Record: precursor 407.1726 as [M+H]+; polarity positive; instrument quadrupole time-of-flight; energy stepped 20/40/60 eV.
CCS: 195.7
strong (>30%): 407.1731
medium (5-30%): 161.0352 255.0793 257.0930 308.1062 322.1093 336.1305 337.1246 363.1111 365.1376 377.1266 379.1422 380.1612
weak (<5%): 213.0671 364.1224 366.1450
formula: C22H22N4O4
groups: amide; methoxy; pyridine; furan
smiles: c1(OC)ccc(N(CC)C(=O)c2cc(-c3cc(C)oc3C)nc3onc(C)c23)cn1
